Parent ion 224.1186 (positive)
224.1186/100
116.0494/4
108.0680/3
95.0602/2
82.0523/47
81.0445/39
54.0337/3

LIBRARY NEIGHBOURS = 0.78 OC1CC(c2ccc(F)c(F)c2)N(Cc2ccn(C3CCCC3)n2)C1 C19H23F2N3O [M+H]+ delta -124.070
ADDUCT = [M+H]+
FORMULA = C14H13N3
CLASS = Organoheterocyclic compounds / Imidazopyridines
NAME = Fadrozole
SMILES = N#Cc1ccc(C2CCCc3cncn32)cc1
INSTRUMENT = Orbitrap ID-X
COLLISION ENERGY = NCE 20/45/60 merged
